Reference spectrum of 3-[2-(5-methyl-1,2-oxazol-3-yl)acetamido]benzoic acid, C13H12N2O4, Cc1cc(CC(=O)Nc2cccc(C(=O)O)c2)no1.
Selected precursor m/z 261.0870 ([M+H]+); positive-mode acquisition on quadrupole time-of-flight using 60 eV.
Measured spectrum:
77.0396 (11, C6H5+), 78.0351 (8, C5H4N+), 90.0339 (52, C6H4N+), 91.0523 (9), 92.0496 (100, C6H6N+), 93.0569 (7, C6H7N+), 96.0448 (30, C5H6NO+), 115.0439 (5, C8H5N+), 116.0493 (7, C8H6N+), 117.0574 (5, C8H7N+), 118.0309 (7, C7H4NO+), 121.0287 (8, C7H5O2+), 130.0285 (9, C8H4NO+), 133.0768 (8), 136.0383 (6), 138.0564 (28, C7H8NO2+), 143.0634 (15), 171.0558 (10, C10H7N2O+)
